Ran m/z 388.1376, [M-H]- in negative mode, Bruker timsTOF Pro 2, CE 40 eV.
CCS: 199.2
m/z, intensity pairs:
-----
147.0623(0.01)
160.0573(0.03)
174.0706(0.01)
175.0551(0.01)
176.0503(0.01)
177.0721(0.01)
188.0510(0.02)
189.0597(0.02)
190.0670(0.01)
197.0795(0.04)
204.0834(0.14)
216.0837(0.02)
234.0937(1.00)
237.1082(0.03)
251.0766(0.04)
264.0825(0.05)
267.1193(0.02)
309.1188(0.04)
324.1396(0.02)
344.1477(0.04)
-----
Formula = C21H21F2NO4
Smiles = CN(Cc1ccc(C(=O)O)cc1)C(=O)C1(c2ccc(F)cc2F)CCOCC1
